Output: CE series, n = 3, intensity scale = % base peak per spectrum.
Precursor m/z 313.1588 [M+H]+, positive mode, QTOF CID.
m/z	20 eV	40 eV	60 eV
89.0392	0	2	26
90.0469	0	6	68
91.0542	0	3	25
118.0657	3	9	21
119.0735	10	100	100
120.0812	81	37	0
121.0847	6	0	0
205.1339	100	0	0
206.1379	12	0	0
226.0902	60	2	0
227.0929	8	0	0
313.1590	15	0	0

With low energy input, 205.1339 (C12H17N2O+) is the prominent product ion; with high energy input, 119.0735 (C8H9N+) is.
Q: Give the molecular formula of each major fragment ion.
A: 226.0902 C11H16NO2S+, 205.1339 C12H17N2O+, 120.0812 C8H10N+, 119.0735 C8H9N+, 118.0657 C8H8N+, 91.0542 C7H7+, 90.0469 C7H6+, 89.0392 C7H5+
Q: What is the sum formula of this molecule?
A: C15H24N2O3S
Q: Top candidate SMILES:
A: CCCNC(=O)CNc1cccc(CS(=O)(=O)C(C)C)c1
